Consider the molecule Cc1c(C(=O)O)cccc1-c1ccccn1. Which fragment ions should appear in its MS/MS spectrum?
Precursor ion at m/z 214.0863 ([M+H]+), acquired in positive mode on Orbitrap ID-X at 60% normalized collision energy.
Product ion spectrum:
<pre>
51.0230 | 21.9;
78.0338 | 90.9 = C5H4N+;
91.0543 | 16.4 = C7H7+;
96.0444 | 100.0;
128.0620 | 14.4;
141.0699 | 9.7;
154.0651 | 24.2 = C11H8N+;
155.0730 | 10.2 = C11H9N+;
167.0730 | 64.4 = C12H9N+;
168.0808 | 49.7 = C12H10N+;
170.0964 | 48.7 = C12H12N+;
196.0755 | 10.1 = C13H10NO+
</pre>
